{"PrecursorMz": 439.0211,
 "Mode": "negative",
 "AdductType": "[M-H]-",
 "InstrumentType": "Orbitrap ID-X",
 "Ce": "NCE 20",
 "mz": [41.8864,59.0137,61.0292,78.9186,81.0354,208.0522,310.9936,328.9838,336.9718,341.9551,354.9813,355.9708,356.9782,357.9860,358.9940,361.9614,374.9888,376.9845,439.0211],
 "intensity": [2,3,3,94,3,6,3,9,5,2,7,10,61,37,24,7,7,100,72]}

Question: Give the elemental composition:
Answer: C17H15BrF2N4O3
Question: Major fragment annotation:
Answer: 376.9845 C15H8BrF2N4O-, 374.9888 C15H9BrFN4O2-, 358.9940 C15H9BrFN4O-, 356.9782 C15H7BrFN4O-, 336.9718 C15H6BrN4O-, 328.9838 C14H7BrFN4-, 208.0522 C9H7FN3O2-, 78.9186 Br-
Question: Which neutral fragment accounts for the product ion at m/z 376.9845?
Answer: C2H6O2
Question: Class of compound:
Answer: Benzene and substituted derivatives / Benzoic acids and derivatives
Question: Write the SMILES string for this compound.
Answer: Cn1cnc2c(F)c(Nc3ccc(Br)cc3F)c(C(=O)NOCCO)cc21
Question: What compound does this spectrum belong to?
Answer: Binimetinib
